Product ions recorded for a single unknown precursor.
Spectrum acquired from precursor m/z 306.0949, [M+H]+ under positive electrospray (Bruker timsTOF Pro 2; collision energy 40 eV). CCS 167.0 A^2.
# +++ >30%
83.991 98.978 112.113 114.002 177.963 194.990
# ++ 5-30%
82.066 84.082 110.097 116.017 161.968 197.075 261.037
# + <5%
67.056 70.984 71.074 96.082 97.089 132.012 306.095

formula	C11H19N3O3S2
rdbe	4
groups	methoxy; tertiary amine; sulfonamide
smiles	COc1cc(S(=O)(=O)NC2CCCC2N(C)C)sn1
